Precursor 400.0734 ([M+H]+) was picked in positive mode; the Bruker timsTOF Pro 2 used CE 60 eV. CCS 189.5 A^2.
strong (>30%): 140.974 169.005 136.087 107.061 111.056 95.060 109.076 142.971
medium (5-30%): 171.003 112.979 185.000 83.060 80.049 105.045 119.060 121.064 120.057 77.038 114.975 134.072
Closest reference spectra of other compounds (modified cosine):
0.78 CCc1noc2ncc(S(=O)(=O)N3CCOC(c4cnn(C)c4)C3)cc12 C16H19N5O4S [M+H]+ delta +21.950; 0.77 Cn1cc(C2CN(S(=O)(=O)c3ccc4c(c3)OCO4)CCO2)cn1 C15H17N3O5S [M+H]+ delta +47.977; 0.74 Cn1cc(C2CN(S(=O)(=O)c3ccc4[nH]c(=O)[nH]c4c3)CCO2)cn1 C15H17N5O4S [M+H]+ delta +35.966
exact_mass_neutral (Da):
399.0656
Based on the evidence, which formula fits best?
C16H18ClN3O5S
Suggested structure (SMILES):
Cn1cc(C2CN(S(=O)(=O)c3cc4c(cc3Cl)OCCO4)CCO2)cn1
State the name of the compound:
4-[(7-chloro-2,3-dihydro-1,4-benzodioxin-6-yl)sulfonyl]-2-(1-methyl-1H-pyrazol-4-yl)morpholine
